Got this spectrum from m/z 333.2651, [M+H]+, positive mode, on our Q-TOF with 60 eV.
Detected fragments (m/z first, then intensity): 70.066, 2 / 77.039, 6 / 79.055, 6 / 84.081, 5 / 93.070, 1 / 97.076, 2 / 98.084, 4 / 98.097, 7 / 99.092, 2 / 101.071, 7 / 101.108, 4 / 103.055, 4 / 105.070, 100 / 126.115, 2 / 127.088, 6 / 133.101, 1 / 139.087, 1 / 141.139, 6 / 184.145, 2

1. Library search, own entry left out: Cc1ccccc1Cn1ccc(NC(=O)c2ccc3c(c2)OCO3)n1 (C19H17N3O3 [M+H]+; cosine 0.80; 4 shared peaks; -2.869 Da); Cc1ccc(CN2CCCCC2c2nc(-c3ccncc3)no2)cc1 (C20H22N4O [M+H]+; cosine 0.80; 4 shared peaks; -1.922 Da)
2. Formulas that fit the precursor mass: C19H32N4O (+0.6 ppm), C19H40S2 (+2.0 ppm), C16H33FN4O2 (-2.8 ppm), C18H37ClN2O (-4.9 ppm); 9 CHNOPSFCl formulas within 10 ppm
3. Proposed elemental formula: C19H32N4O
4. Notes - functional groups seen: tertiary amine, urea, benzene ring, piperazine
5. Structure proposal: Cc1cccc(C(C)CNC(=O)NC(C)CN2CCN(C)CC2)c1
